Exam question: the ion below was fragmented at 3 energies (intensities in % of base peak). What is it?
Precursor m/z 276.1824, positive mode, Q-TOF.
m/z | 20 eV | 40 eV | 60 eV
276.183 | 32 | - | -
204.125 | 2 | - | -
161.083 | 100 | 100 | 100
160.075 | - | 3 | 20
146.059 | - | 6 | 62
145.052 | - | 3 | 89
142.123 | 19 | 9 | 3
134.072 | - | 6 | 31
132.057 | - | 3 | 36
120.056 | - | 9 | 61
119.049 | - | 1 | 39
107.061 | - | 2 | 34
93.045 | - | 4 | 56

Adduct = [M+H]+
Formula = C14H21N5O
Name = 3-{[2-(2,2-dimethylmorpholin-4-yl)ethyl](methyl)amino}pyrazine-2-carbonitrile
Smiles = CN(CCN1CCOC(C)(C)C1)c1nccnc1C#N
